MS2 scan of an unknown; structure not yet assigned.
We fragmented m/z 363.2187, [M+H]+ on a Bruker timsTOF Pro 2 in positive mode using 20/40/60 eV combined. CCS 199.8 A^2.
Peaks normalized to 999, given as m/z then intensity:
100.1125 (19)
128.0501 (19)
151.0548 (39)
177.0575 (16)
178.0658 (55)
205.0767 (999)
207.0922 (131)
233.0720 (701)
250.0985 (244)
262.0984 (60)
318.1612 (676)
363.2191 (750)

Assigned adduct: [M+H]+. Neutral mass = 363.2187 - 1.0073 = 362.2114 Da.
Against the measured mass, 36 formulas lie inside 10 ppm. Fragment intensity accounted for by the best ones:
C22H26N4O +2.1 ppm, 100%
C14H27F5N4O +2.5 ppm, 62%
C12H24F2N10O +3.2 ppm, 72%
Best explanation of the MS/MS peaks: C22H26N4O (+2.1 ppm, RDBE 12).
Main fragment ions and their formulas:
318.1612 C20H20N3O+, loss of dimethylamine or ethylamine (C2H7N)
262.0984 C16H12N3O+, loss of C6H15N
250.0985 C15H12N3O+, loss of C7H15N
233.0720 C15H9N2O+, loss of C7H18N2
207.0922 C14H11N2+, loss of C8H16N2O
205.0767 C14H9N2+, loss of C8H18N2O
Answer: C22H26N4O, CC(C)C(CNC(=O)c1cc(-c2ccncc2)nc2ccccc12)N(C)C
